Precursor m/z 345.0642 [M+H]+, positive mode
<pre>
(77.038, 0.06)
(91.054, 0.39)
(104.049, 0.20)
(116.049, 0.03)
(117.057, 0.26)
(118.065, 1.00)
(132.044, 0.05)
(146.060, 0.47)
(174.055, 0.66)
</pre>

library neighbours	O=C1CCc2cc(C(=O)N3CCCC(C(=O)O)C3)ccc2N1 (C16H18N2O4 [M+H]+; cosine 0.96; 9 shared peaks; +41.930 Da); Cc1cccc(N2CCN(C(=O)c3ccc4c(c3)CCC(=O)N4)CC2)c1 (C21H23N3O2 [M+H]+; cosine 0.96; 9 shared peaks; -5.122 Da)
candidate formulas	C17H13ClN2O4 (+1.6 ppm), C17H13ClF4O (-6.3 ppm), C14H23Cl2FS2 (-9.6 ppm); 121 CHNOPSFCl formulas within 10 ppm
formula	C17H13ClN2O4
smiles	O=C1CCc2cc(C(=O)Nc3cc(Cl)cc(C(=O)O)c3)ccc2N1
instrument	Bruker timsTOF Pro 2
collision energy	60 eV
ccs	187.7
